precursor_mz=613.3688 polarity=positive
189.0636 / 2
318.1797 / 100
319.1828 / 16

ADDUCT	[2M+Na]+
NEUTRAL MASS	295.1896
FORMULA	C15H25N3O3
RDBE	5
NAME	N-(5-tert-butyl-1,2-oxazol-3-yl)-2-ethyl-2-methylmorpholine-4-carboxamide
SMILES	CCC1(C)CN(C(=O)Nc2cc(C(C)(C)C)on2)CCO1
INSTRUMENT	Bruker timsTOF Pro 2
COLLISION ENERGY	stepped 20/40/60 eV
CCS	265.1
